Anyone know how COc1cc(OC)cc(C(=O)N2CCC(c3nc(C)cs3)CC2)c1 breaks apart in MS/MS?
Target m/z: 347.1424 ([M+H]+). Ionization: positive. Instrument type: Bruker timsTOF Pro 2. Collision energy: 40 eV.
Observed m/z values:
strong (>30%): 122.0368 137.0603 165.0550
medium (5-30%): 77.0397 107.0494
weak (<5%): 107.0133 109.0652
CCS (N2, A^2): 181.8
